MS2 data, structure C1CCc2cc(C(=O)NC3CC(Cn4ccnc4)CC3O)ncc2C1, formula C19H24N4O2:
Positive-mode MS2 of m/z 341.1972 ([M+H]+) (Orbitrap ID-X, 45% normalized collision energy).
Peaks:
strong (>30%): 150.0913 159.0916 178.0863
medium (5-30%): 69.0446 79.0541 97.0647 177.1023 255.1492
